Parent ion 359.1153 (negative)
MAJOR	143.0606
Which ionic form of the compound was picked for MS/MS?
[M+HCOO]-
Calc. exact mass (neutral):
314.1168
MolecularFormula:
C19H14N4O
Precursor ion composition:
C20H15N4O3-
Count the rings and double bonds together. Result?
15
Deduced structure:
O=C(Nc1ccc2ncccc2c1)Nc1ccc2ncccc2c1
Compound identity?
1,3-Di-6-quinolylurea
Instrument:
Orbitrap ID-X
Which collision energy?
60% (normalized)
